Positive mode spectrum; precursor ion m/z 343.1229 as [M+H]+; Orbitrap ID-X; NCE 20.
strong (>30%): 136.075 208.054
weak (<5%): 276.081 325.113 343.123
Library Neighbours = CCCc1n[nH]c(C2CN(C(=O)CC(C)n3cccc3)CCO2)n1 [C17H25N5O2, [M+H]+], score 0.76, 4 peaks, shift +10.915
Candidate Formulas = C11H24Cl2N6S (-1.2 ppm), C17H18N4O2S (+1.7 ppm), C8H18F4N4O6 (-1.8 ppm); 34 CHNOPSFCl formulas within 5 ppm
Formula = C17H18N4O2S
Precursor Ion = C17H19N4O2S+
Smiles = CC(=O)Nc1ccc2nc(NC(=O)CCCn3cccc3)sc2c1
